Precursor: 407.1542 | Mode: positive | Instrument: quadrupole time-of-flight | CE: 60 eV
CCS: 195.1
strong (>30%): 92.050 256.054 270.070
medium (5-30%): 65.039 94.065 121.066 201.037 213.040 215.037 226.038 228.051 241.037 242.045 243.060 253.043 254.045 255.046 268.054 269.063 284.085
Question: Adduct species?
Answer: [M+H]+
Question: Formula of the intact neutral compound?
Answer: C22H22N4O2S
Question: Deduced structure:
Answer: COc1ccc(-c2csc3ncnc(N(CCCO)Cc4cccnc4)c23)cc1
